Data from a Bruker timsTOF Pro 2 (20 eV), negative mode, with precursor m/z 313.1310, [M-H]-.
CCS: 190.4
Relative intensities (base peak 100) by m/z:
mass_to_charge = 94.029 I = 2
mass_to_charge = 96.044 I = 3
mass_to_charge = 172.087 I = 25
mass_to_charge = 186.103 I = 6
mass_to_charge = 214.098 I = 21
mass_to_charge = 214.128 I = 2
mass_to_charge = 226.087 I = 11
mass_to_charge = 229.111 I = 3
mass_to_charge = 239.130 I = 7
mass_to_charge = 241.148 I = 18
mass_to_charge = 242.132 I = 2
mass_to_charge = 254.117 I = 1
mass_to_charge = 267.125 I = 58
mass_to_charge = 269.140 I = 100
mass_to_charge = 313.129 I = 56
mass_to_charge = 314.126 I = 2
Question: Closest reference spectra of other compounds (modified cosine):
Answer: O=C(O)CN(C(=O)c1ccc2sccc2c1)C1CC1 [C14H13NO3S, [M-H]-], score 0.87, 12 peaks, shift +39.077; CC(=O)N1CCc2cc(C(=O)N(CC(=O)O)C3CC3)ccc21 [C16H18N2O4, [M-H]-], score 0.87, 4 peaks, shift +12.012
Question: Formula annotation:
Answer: C16H18N4O3
Question: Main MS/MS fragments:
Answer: 269.140 C15H17N4O-, 267.125 C15H15N4O-, 172.087 C10H10N3-
Question: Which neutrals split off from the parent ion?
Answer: CO2 (carbon dioxide) to 269.140, CH2O2 (formic acid (or H2O + CO)) to 267.125
Question: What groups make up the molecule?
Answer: carboxylic acid, amide, benzene ring
Question: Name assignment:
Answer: 2-{N-cyclopropyl-1-[4-(3,5-dimethyl-1H-1,2,4-triazol-1-yl)phenyl]formamido}acetic acid
Question: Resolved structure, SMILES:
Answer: Cc1nc(C)n(-c2ccc(C(=O)N(CC(=O)O)C3CC3)cc2)n1
